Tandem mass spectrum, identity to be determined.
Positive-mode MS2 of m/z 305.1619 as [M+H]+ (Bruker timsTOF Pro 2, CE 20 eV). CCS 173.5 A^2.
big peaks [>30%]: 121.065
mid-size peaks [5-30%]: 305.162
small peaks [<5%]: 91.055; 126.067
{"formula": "C15H20N4O3", "smiles": "COc1cccc(CN(C)C(=O)Cn2nc(C)n(C)c2=O)c1"}
